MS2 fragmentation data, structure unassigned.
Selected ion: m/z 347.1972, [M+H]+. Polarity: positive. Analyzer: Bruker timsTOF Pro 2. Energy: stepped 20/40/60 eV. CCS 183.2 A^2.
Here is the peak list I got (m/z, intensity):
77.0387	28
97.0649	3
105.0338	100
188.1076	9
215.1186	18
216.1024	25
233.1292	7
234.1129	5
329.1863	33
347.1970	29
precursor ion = C19H27N2O4+
formula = C19H26N2O4
rdbe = 8
groups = amide, alcohol, benzene ring, piperidine
name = 1-benzoyl-N-[4-(hydroxymethyl)oxan-4-yl]piperidine-3-carboxamide
smiles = O=C(NC1(CO)CCOCC1)C1CCCN(C(=O)c2ccccc2)C1
